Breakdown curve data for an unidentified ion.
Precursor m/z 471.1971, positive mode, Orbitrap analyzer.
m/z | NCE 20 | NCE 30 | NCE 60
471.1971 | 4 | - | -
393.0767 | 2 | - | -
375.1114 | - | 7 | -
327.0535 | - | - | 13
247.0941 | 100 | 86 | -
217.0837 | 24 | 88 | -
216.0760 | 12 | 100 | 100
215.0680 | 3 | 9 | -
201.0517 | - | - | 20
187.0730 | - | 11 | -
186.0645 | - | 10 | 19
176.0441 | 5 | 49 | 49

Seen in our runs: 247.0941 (C12H16NaO4+) tops the low-energy scan, 216.0760 (C11H13NaO3+) tops the high-energy scan.
What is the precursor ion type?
[M+Na]+
For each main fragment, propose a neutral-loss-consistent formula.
247.0941 C12H16NaO4+, 217.0837 C11H14NaO3+, 216.0760 C11H13NaO3+, 201.0517 C10H10NaO3+, 187.0730 C10H12NaO2+, 186.0645 C10H11NaO2+, 176.0441 C8H9NaO3+
From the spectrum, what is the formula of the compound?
C24H32O8
What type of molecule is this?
Organooxygen compounds
Annotated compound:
Isoasatone A
Tentative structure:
C=CCC12C=C(OC)C(=O)C(OC)(OC)C1C1C(C=CC)=CC2(OC)C(=O)C1(OC)OC
